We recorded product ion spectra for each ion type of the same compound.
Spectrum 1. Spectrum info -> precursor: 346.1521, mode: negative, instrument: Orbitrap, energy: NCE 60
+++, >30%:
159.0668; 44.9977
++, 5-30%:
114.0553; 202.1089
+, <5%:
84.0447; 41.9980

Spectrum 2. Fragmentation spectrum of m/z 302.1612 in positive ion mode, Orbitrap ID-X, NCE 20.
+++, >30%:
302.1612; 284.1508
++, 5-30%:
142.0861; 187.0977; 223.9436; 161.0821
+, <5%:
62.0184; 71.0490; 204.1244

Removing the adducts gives 301.1539 from 346.1521 as [M+HCOO]-; 301.1539 from 302.1612 as [M+H]+.
Question: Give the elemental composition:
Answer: C15H19N5O2
Question: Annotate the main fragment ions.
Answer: from the [M+HCOO]- precursor, 41.9980 CNO-
Question: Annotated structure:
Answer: N(CCNc1cc(-n2cccc2)ncn1)C(=O)C1CCCO1
